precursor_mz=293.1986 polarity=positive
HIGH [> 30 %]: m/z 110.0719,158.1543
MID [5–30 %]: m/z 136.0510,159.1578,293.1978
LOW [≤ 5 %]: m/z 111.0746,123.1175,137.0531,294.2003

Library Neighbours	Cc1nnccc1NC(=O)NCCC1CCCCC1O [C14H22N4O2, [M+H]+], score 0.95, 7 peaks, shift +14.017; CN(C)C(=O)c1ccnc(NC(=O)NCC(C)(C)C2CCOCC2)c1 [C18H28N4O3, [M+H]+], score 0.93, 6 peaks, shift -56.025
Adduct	[M+H]+
Neutral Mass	292.1899
Formula	C15H24N4O2
Fragments	158.1543 C9H20NO+; 136.0510 C6H6N3O+; 110.0719 C5H8N3+
Smiles	O1CC(C)(C)CCC1CCNC(=O)Nc1ccnnc1C
Instrument	Bruker timsTOF Pro 2
Collision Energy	20 eV
